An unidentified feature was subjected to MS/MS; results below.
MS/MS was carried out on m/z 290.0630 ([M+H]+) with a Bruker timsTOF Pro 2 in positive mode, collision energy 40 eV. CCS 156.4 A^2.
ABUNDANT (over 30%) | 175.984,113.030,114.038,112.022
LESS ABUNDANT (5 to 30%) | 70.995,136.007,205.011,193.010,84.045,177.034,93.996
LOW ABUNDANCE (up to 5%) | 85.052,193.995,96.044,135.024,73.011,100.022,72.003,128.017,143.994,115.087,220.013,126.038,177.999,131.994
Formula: C10H15N3O3S2
Smiles: CC(=O)NC1CN(S(=O)(=O)c2sc(C)nc2C)C1
